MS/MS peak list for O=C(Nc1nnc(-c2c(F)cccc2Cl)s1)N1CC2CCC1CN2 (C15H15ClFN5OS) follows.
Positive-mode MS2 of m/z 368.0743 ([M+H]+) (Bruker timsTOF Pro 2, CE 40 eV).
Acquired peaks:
**ABUNDANT (>30%)** 113.1074 / 255.9746
**LESS ABUNDANT (5-30%)** 96.0809 / 156.0012 / 212.9692
**LOW ABUNDANCE (<5%)** 100.9801 / 139.0877 / 154.9926 / 187.9732 / 196.9924
Ion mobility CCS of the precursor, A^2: 184.3
